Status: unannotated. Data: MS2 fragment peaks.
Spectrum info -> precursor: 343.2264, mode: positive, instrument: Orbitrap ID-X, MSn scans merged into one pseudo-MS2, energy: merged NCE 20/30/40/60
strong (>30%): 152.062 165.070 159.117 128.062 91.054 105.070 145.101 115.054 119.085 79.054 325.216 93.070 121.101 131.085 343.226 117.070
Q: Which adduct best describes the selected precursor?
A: [M+H-H2O]+
Q: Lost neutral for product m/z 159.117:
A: C10H16O3
Q: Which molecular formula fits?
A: C22H32O4
Q: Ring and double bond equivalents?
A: 7
Q: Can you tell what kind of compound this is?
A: Fatty Acyls / Eicosanoids
Q: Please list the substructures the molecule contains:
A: carboxylic acid; alcohol; alkyne
Q: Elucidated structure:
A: CC#CCC(C)C(O)C=CC1C(O)CC2CC(=CCCCC(=O)O)CC21
Q: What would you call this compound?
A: Iloprost
